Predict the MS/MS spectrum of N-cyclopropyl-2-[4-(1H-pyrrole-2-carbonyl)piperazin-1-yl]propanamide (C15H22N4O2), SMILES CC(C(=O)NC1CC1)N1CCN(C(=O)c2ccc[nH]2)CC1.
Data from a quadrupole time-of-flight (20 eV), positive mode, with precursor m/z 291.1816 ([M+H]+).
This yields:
113.108:23.0
196.145:2.7
198.161:100.0
206.129:43.7
291.182:12.5
CCS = 175.5
